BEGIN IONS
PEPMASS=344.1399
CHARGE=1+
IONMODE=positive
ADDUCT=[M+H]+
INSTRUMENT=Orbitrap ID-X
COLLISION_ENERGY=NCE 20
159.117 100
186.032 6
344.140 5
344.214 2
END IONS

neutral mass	343.1339
formula	C20H22ClNO2
fragments	186.032 C8H9ClNO2+, 159.117 C12H15+
smiles	CC(NC(=O)COc1ccc(Cl)cc1)c1ccc2c(c1)CCCC2
name	2-(4-chlorophenoxy)-N-[1-(5,6,7,8-tetrahydro-2-naphthalenyl)ethyl]acetamide
